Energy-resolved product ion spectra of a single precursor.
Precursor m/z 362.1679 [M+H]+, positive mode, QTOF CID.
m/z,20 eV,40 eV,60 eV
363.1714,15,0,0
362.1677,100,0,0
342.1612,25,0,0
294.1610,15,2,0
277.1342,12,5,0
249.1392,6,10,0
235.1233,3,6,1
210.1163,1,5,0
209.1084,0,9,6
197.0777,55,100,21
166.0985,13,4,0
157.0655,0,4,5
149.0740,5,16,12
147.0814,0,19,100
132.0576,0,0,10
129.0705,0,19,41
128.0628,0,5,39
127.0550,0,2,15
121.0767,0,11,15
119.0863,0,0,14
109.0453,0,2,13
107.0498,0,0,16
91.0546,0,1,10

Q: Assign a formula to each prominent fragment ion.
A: 342.1612 C19H21FN3O2+; 197.0777 C11H11F2O+; 109.0453 C7H6F+
Q: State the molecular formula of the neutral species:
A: C19H21F2N3O2
Q: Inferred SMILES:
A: Cn1cc(C2CC2C(=O)NC2CCCc3cc(OC(F)F)ccc32)cn1
